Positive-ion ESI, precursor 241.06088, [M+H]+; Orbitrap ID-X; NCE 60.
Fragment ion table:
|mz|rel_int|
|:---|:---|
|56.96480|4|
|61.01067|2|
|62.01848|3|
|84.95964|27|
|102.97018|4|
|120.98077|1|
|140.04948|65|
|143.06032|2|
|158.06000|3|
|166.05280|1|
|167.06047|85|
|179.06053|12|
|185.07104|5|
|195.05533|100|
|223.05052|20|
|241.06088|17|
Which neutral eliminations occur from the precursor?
H2O (water) to 223.05052, CH2O2 (formic acid (or H2O + CO)) to 195.05533
What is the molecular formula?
C13H8N2O3
Annotated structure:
O=C(O)c1c[nH]c2c(ccc3cccnc32)c1=O
Any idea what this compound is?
1,4-DPCA
